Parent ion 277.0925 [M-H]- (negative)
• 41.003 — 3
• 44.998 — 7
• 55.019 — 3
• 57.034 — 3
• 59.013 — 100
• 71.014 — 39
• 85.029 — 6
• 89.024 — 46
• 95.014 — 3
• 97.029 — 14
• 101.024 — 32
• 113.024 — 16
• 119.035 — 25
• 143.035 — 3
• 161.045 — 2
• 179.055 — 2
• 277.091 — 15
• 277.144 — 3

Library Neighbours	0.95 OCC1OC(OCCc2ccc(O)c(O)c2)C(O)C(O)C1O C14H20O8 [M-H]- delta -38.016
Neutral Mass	278.1002
Formula	C11H18O8
Fragments	89.024 C3H5O3-; 71.014 C3H3O2-; 59.013 C2H3O2-
Diagnostic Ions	113.024 = hexuronic-acid or hexose ring fragment, 59.013 = acetate or sugar cross-ring ion
Class	Saccharolipids
Smiles	C=C(CCOC1OC(CO)C(O)C(O)C1O)C(=O)O
Name	Securiterpenoside
Instrument	Orbitrap ID-X
Collision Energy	NCE 20/30/60 merged
